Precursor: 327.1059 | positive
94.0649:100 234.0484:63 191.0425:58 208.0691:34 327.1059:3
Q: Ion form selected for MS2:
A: [M+H]+
Q: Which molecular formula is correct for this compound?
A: C14H13F3N4O2
Q: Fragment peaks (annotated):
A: 234.0484 C8H7F3N3O2+; 208.0691 C7H9F3N3O+; 191.0425 C7H6F3N2O+; 94.0649 C6H8N+
Q: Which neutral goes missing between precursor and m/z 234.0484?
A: C6H7N
Q: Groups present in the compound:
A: urea, benzene ring, trifluoromethyl
Q: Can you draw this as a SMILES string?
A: C(=O)(NCCn1nc(C(F)(F)F)ccc1=O)Nc1ccccc1
Q: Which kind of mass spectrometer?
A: Orbitrap ID-X
Q: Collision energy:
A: NCE 20%
